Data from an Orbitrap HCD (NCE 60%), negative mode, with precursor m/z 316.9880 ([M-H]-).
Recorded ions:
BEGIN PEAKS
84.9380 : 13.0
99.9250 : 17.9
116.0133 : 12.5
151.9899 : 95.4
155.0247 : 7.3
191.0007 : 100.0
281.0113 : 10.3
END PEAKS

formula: C15H8Cl2N2O2
smiles: Clc1ccc2oc(Cc3nc4cc(Cl)ccc4o3)nc2c1
